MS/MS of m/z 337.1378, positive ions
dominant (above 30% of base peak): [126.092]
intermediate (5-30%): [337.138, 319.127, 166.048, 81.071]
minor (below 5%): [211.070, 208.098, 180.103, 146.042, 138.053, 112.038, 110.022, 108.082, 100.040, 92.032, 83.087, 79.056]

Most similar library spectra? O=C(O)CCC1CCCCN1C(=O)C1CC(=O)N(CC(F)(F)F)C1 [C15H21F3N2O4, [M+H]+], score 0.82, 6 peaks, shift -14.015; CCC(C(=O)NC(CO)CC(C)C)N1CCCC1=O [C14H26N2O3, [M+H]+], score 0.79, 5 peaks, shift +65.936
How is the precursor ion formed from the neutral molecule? [M+H]+
Determine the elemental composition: C14H19F3N2O4
Which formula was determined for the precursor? C14H20F3N2O4+
MS2 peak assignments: 319.127 C14H18F3N2O3+, 126.092 C7H12NO+, 81.071 C6H9+
Sum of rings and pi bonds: 5
SMILES: O=C(O)C1CCC(NC(=O)C2CC(=O)N(CC(F)(F)F)C2)CC1
Instrument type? Bruker timsTOF Pro 2
Collision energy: stepped 20/40/60 eV
Collision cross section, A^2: 168.7
